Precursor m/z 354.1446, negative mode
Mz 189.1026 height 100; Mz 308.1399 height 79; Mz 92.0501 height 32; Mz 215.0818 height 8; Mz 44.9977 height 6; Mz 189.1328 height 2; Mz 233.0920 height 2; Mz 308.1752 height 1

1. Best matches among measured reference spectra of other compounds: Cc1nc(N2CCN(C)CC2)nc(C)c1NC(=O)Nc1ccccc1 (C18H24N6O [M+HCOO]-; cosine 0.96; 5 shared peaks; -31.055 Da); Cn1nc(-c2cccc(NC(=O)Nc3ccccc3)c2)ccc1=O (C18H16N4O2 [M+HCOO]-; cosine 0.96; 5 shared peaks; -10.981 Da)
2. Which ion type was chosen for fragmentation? [M+HCOO]-
3. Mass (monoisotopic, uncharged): 309.1477
4. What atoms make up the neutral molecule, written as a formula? C18H19N3O2
5. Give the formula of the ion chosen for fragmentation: C19H20N3O4-
6. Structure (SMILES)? Cc1ccc(NC(=O)Nc2ccccc2)cc1N1CCCC1=O
7. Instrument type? Orbitrap ID-X
8. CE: NCE 20%
